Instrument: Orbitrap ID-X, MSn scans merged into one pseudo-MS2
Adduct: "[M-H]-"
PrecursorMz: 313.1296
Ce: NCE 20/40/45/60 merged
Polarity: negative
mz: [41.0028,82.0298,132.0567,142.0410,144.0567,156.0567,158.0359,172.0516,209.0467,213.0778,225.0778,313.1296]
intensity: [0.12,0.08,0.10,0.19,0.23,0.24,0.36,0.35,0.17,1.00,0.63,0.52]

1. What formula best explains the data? C16H18N4O3
2. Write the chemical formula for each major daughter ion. 225.0778 C12H9N4O-, 213.0778 C11H9N4O-, 209.0467 C11H5N4O-, 82.0298 C4H4NO-, 41.0028 C2HO-
3. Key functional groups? ester; benzene ring; imidazole; pyrazole
4. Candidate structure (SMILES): CCOC(=O)CCc1c(C)[nH]n(-c2nc3ccccc3[nH]2)c1=O
